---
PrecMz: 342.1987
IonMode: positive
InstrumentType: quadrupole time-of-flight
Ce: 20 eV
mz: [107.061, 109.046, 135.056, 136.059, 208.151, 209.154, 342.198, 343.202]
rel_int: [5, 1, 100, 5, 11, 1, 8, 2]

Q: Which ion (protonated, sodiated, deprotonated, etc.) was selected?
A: [M+H]+
Q: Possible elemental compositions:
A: C20H24FN3O (+3.2 ppm), C10H22F3N9O (+4.3 ppm), C23H23N3 (+6.5 ppm), C11H28ClN7O3 (-8.2 ppm); 29 CHNOPSFCl formulas within 10 ppm
Q: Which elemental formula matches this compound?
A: C20H24FN3O
Q: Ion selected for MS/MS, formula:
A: C20H25FN3O+
Q: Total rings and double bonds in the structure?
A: 10
Q: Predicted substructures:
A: amide; benzene ring; pyrimidine; aryl fluoride
Q: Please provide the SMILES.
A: O=C(CCc1ccncn1)N(Cc1ccccc1F)C1CCCCC1
